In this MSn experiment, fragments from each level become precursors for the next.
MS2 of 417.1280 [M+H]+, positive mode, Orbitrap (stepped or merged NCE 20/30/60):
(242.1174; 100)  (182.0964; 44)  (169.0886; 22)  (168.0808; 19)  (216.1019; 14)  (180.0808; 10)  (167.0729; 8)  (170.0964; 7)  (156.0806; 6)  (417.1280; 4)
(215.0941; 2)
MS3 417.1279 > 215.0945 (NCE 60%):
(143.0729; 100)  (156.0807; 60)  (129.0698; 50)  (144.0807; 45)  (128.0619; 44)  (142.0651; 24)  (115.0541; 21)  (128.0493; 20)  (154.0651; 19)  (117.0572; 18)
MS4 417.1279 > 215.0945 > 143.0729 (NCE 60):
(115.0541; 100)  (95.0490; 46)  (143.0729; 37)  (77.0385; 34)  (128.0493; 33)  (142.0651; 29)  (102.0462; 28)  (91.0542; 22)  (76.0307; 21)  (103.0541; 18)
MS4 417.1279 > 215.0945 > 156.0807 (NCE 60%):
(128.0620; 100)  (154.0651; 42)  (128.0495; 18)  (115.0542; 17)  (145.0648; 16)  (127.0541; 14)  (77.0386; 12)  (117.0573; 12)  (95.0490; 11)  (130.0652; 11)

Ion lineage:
C21H22FN2O4S+ -(C8H9FNO2S)-> C13H13NO2+ -(C3H4O2)-> C10H9N+
C21H22FN2O4S+ -(C8H9FNO2S)-> C13H13NO2+ -(C2H3O2)-> C11H10N+
Question: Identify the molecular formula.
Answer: C21H21FN2O4S
Question: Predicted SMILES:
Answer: O=C(O)CCn1c2c(c3ccccc31)CC(NS(=O)(=O)c1ccc(F)cc1)CC2
Question: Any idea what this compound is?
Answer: Ramatroban
